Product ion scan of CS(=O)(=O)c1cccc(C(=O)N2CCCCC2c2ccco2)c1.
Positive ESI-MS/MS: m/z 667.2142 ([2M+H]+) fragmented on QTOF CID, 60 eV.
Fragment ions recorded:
m/z 135.081;100 C9H11O+|183.012;79 C8H7O3S+|266.085;16 C13H16NO3S+|117.071;4 C9H9+|79.054;4 C6H7+|200.039;3 C8H10NO3S+|107.086;3 C8H11+|81.034;2 C5H5O+
